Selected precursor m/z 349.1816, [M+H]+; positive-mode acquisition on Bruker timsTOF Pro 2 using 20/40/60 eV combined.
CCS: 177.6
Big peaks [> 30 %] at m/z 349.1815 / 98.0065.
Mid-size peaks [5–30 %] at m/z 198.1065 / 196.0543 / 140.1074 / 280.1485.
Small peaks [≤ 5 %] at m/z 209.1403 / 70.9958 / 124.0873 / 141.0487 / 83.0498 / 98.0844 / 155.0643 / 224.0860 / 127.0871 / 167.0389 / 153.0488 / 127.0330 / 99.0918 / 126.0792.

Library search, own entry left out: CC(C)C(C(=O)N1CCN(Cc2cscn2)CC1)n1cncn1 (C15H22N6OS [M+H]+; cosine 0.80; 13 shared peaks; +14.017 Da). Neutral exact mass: 348.1732. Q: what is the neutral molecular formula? C16H24N6OS. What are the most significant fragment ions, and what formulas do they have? 280.1485 C14H22N3OS+; 198.1065 C9H16N3S+; 196.0543 C8H10N3OS+; 140.1074 C8H14NO+; 98.0065 C4H4NS+. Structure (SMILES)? CC(C)C(C(=O)N1CCCN(Cc2cscn2)CC1)n1cncn1.
